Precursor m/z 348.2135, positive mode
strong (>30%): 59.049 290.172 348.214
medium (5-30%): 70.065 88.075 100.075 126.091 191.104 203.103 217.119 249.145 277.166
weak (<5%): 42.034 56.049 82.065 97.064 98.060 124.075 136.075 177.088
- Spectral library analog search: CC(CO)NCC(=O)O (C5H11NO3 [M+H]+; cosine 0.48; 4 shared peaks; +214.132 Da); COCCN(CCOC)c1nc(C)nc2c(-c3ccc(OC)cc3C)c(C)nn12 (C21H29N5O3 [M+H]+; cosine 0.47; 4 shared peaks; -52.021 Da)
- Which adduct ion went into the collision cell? [M+H]+
- Monoisotopic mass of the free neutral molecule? 347.2070
- Possible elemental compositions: C21H27F2NO (+0.4 ppm), C16H25N7O2 (-2.2 ppm), C18H28F3NO2 (-2.9 ppm), C17H34NO2PS (+4.1 ppm), C16H27F6N (+4.2 ppm); 13 CHNOPSFCl formulas within 5 ppm
- Chemical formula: C16H25N7O2
- Class-specific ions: 100.075 = methylene-morpholinium
- Calculate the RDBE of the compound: 8
- 2D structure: COCCn1c(-c2ccnn2C)nnc1N1CCN2CCOCC2C1
- Instrument: Orbitrap ID-X
- Collision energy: stepped or merged NCE 20/45/60
